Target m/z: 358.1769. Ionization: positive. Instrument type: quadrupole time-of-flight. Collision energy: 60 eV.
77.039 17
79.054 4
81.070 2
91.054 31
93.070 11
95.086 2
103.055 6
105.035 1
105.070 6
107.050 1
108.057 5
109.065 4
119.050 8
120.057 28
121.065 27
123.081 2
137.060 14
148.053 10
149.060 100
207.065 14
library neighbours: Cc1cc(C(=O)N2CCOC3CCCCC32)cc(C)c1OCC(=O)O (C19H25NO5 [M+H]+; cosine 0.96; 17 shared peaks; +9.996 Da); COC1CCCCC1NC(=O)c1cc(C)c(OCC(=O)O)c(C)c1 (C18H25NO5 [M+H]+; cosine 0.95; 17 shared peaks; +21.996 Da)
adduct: [M+H]+
neutral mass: 357.1689
candidate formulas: C19H23N3O4 (+2.1 ppm), C14H29FNO6P (-5.7 ppm), C13H32N3O2PS2 (+6.3 ppm), C14H21F2N7O2 (-8.0 ppm); 53 CHNOPSFCl formulas within 10 ppm
formula: C19H23N3O4
rdbe: 10
smiles: n1cccn1C1CCCN(C(=O)c2cc(C)c(OCC(=O)O)c(C)c2)C1
